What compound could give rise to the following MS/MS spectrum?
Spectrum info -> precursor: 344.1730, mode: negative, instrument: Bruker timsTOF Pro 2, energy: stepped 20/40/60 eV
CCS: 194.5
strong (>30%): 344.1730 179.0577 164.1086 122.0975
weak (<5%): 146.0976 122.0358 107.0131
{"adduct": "[M-H]-", "formula": "C17H23N5O3", "groups": "amide, urea, piperidine, furan, pyrazole", "smiles": "CNC(=O)Cn1cc(NC(=O)N2CCCCC2c2ccc(C)o2)cn1"}
